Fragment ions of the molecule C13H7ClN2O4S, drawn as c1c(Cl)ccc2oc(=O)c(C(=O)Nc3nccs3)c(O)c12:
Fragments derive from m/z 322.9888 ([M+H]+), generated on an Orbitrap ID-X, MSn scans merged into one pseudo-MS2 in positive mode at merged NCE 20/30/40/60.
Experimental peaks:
abundant, >30% | 58.995, 101.017
less abundant, 5-30% | 57.987, 74.006, 322.989
low abundance, <5% | 56.979, 59.990
